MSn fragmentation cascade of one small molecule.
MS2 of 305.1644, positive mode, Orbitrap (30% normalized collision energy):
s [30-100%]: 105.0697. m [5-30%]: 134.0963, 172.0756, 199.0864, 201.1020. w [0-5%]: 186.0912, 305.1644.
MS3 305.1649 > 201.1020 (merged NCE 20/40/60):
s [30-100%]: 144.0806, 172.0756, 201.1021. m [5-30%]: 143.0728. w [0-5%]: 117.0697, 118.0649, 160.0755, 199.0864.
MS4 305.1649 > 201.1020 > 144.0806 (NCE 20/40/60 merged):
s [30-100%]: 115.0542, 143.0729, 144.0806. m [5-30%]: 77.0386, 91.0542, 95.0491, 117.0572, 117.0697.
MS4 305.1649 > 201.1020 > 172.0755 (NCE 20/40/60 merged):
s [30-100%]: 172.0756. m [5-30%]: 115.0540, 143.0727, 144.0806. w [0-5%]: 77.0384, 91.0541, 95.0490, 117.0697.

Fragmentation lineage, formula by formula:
C20H21N2O+ -(C8H8)-> C12H13N2O+ -(C2H3NO)-> C10H10N+
C20H21N2O+ -(C8H8)-> C12H13N2O+ -(CH3N)-> C11H10NO+
1. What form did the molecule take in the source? [M+H]+
2. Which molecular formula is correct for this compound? C20H20N2O
3. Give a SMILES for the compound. Cc1ccc(CN2CCc3[nH]c4ccccc4c(=O)c3C2)cc1
